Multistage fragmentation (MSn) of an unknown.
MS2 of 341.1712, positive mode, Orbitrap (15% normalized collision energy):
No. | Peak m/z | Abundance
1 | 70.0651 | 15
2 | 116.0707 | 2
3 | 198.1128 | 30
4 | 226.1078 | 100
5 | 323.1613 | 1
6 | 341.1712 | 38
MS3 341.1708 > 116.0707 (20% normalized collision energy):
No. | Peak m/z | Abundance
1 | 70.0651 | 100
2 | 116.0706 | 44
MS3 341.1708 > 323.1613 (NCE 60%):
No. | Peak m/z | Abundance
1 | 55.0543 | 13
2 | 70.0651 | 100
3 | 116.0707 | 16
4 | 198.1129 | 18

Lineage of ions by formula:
C16H25N2O6+ -(C11H15NO4)-> C5H10NO2+
C16H25N2O6+ -(H2O)-> C16H23N2O5+
{"adduct": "[M+H]+", "formula": "C16H24N2O6", "class": "Amino acids, peptides, and analogues", "smiles": "O=C(O)C1CCCN1C(=O)CCCCC(=O)N1CCCC1C(=O)O", "name": "Miridesap"}
